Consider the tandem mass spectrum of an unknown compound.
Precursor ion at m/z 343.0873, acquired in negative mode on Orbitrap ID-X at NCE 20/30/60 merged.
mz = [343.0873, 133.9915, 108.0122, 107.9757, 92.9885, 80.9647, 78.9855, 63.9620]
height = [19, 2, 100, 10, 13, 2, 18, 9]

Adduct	[M-H]-
Formula	C16H16N4O3S
Groups	amide, sulfonamide, benzene ring, pyrazole
Smiles	CNS(=O)(=O)CC(=O)Nc1ccc(-n2ncc3ccccc32)cc1
